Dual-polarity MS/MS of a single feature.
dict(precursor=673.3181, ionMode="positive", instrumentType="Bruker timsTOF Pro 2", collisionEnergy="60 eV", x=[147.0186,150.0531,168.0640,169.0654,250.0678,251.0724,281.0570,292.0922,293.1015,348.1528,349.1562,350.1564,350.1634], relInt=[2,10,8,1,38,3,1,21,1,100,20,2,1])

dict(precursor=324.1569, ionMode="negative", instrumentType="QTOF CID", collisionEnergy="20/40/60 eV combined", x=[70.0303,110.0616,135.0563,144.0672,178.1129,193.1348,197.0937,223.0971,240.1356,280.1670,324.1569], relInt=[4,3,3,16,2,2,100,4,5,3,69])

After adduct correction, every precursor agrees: 325.1644 from 673.3181 as [2M+Na]+; 325.1642 from 324.1569 as [M-H]-.
1. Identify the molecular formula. C15H23N3O5
2. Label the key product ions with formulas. from the [M-H]- precursor, 280.1670 C14H22N3O3-, 240.1356 C11H18N3O3-, 144.0672 C6H10NO3-, 135.0563 C7H7N2O-, 70.0303 C3H4NO-
3. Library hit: 2-{4-[3-(3-tert-butyl-1,2,4-oxadiazol-5-yl)propanoyl]morpholin-2-yl}acetic acid
4. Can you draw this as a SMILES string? CC(C)(C)c1noc(CCC(=O)N2CCOC(CC(=O)O)C2)n1
